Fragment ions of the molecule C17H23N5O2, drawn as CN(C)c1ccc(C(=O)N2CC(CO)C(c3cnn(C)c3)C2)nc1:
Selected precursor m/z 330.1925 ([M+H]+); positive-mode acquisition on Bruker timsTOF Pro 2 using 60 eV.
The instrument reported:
Masse 77.0392 Int. 7, Masse 78.0342 Int. 4, Masse 79.0421 Int. 29, Masse 80.0374 Int. 3, Masse 80.0494 Int. 13, Masse 81.0576 Int. 15, Masse 92.0499 Int. 13, Masse 93.0454 Int. 3, Masse 93.0578 Int. 17, Masse 94.0654 Int. 25, Masse 95.0621 Int. 13, Masse 104.0500 Int. 8, Masse 105.0452 Int. 7, Masse 106.0529 Int. 53, Masse 119.0607 Int. 6, Masse 121.0764 Int. 100, Masse 139.0870 Int. 5, Masse 149.0713 Int. 3
CCS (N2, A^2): 184.8
